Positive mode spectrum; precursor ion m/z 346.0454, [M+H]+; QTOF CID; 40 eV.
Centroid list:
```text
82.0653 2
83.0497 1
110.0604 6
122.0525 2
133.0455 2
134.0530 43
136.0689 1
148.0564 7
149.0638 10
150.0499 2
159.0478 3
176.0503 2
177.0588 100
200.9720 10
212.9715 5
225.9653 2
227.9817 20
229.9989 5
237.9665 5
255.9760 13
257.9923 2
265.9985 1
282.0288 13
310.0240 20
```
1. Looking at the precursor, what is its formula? C14H18BrFNO3+
2. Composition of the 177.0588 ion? C10H8FNO+
3. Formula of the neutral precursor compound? C14H17BrFNO3
4. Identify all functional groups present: amide; alcohol; benzene ring; aryl fluoride; aryl bromide
5. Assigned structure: C(=O)(C(O)C(C)(C)O)N1CCc2cc(Br)c(F)cc2C1
